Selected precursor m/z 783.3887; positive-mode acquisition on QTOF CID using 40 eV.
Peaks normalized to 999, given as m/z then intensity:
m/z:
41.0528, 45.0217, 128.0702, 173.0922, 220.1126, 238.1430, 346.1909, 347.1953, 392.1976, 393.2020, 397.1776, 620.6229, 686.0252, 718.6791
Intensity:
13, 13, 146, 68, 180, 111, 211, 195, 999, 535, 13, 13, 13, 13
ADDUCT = [2M+H]+
NEUTRAL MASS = 391.1896
FORMULA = C23H25N3O3
GROUPS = carboxylic acid; amide; tertiary amine; benzene ring; indole; pyrrolidine
SMILES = O=C(CN1CCCC1C(=O)O)NCC(c1ccccc1)c1c[nH]c2ccccc12
